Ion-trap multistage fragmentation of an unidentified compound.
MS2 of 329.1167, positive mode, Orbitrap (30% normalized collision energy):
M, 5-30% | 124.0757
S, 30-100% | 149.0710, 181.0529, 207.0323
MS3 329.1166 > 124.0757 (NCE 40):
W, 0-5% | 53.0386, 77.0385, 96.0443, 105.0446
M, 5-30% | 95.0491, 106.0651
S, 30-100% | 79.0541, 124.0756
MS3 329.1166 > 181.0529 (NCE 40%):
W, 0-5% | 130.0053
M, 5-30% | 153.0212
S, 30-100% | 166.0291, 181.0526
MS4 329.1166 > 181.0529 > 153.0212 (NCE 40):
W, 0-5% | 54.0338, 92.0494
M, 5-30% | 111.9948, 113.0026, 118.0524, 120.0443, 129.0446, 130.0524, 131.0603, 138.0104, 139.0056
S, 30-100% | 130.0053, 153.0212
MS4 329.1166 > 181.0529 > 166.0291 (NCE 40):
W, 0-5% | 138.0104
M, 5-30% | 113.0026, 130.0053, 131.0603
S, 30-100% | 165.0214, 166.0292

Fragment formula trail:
C17H18ClN4O+ -(C8H8N2O)-> C9H10ClN2+ -(C2H4)-> C7H6ClN2+
C17H18ClN4O+ -(C8H8N2O)-> C9H10ClN2+ -(CH3)-> C8H7ClN2+
Q: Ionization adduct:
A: [M+H]+
Q: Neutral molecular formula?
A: C17H17ClN4O
Q: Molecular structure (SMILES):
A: CCc1nc2ccc(Cl)cn2c1C(=O)NCc1cc(C)ccn1
